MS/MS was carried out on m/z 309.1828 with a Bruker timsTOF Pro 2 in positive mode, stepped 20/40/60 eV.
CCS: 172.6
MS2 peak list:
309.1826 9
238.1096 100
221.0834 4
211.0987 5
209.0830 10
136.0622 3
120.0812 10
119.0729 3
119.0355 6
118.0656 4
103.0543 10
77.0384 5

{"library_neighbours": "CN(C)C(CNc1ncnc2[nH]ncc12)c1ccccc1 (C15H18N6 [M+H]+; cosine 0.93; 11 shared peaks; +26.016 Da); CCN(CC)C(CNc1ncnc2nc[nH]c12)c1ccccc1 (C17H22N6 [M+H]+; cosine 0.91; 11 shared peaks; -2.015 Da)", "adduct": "[M+H]+", "formula": "C17H20N6", "precursor_ion": "C17H21N6+", "diagnostic_ions": "77.0384 = phenyl", "smiles": "c1ccc(C(CNc2ncnc3[nH]ncc23)N2CCCC2)cc1", "name": "N-[2-phenyl-2-(pyrrolidin-1-yl)ethyl]-1H-pyrazolo[3,4-d]pyrimidin-4-amine"}
